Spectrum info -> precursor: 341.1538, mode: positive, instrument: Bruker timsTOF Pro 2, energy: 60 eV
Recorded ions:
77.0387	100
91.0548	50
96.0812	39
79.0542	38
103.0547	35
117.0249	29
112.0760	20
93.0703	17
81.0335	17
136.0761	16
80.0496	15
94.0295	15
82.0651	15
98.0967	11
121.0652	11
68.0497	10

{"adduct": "[M+H]+", "neutral_mass": "340.1457", "precursor_ion": "C16H25N2O4S+", "fragments": "103.0547 C8H7+, 96.0812 C6H10N+, 91.0548 C7H7+, 79.0542 C6H7+, 77.0387 C6H5+", "formula": "C16H24N2O4S", "rdbe": "6", "groups": "sulfonamide, pyrrolidine, furan", "smiles": "O=S(=O)(N1CCCC1c1ccco1)N1CCCOC2CCCC21"}
